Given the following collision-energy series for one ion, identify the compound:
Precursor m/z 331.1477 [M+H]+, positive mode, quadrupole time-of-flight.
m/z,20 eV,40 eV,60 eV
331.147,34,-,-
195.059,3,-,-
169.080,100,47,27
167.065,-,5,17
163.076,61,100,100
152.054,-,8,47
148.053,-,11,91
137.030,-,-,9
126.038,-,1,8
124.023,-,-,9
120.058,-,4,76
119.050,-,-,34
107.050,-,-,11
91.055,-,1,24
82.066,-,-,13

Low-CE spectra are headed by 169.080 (C8H13N2S+); high-CE spectra are headed by 163.076 (C10H11O2+).
{"formula": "C18H22N2O2S", "smiles": "CC(C)c1ccc(C(=O)N2CCC(c3nccs3)CC2)c(O)c1"}
